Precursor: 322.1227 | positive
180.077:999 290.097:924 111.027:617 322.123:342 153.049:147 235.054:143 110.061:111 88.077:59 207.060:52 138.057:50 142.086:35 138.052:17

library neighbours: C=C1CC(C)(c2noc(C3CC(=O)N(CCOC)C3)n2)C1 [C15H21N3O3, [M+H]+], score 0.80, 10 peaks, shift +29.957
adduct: [M+H]+
neutral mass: 321.1147
formula: C15H19N3O3S
fragments: 290.097 C14H16N3O2S+, 235.054 C11H11N2O2S+, 180.077 C8H10N3O2+, 153.049 C7H9N2S+, 111.027 C6H7S+
name: 1-(2-methoxyethyl)-4-{3-[(5-methylthiophen-2-yl)methyl]-1,2,4-oxadiazol-5-yl}pyrrolidin-2-one
smiles: COCCN1CC(c2nc(Cc3ccc(C)s3)no2)CC1=O
instrument: Bruker timsTOF Pro 2
collision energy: 20 eV
ccs: 170.3
